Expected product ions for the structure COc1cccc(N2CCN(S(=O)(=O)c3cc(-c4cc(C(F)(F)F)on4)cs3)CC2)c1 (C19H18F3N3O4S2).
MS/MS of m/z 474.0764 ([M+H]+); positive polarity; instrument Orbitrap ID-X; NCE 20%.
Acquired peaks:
| m/z | rel. int. |
|---|---|
| 150.091 | 10 |
| 191.118 | 5 |
| 192.125 | 80 |
| 474.075 | 100 |
